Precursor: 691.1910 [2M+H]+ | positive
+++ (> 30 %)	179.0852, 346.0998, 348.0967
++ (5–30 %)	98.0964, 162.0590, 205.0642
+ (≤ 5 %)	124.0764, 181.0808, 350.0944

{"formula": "C14H20ClN3O3S", "fragments": "205.0642 C7H13N2O3S+; 162.0590 C6H12NO2S+; 98.0964 C6H12N+", "smiles": "NS(=O)(=O)CC1CCN(C(=O)NCc2cccc(Cl)c2)CC1", "name": "N-[(3-chlorophenyl)methyl]-4-(sulfamoylmethyl)piperidine-1-carboxamide", "instrument": "Bruker timsTOF Pro 2", "collision_energy": "20/40/60 eV combined", "ccs": "244.3"}
